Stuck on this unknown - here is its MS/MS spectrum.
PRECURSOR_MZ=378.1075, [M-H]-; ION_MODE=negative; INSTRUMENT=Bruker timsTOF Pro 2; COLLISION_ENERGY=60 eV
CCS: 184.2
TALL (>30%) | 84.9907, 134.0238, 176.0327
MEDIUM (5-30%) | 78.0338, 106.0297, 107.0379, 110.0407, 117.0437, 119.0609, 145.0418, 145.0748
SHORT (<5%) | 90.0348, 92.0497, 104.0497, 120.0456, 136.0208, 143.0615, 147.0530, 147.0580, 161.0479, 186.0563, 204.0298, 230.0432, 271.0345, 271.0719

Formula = C18H16F3N3O3
Smiles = O=C(Nc1ccc(OC(F)(F)F)cc1)C1CCCN1C(=O)c1ccccn1
Name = (2S)-1-(pyridine-2-carbonyl)-N-[4-(trifluoromethoxy)phenyl]pyrrolidine-2-carboxamide
